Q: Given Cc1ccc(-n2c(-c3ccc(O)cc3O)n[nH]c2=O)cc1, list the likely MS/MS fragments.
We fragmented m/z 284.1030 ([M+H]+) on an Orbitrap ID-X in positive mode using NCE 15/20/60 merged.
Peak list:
79.0538; 6 | 91.0538; 5 | 94.0648; 6 | 95.0489; 2 | 95.0600; 2 | 96.0440; 13 | 106.0521; 3 | 106.0647; 13 | 107.0726; 7 | 121.0757; 4 | 124.0389; 4 | 134.0472; 9 | 135.0312; 2 | 149.0707; 2 | 171.0915; 4 | 172.0994; 2 | 214.0975; 4 | 226.0860; 2 | 284.1030; 100
